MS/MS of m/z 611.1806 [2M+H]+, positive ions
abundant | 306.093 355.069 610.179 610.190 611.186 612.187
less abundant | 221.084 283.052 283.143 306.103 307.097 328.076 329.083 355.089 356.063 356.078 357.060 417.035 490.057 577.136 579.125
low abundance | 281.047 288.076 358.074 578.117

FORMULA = C16H13F2NO3
INSTRUMENT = Bruker timsTOF Pro 2
COLLISION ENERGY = 20 eV
CCS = 230.1
